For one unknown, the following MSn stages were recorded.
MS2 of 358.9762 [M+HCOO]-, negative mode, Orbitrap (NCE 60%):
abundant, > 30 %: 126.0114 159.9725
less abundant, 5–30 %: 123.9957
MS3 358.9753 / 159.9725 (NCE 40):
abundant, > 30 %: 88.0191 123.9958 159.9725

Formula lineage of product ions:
C14H10Cl3N2O3-, minus C8H6ClNO3 gives C6H4Cl2N-
Formula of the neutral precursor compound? C13H9Cl3N2O
Identified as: Triclocarban
Structure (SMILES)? O=C(Nc1ccc(Cl)cc1)Nc1ccc(Cl)c(Cl)c1
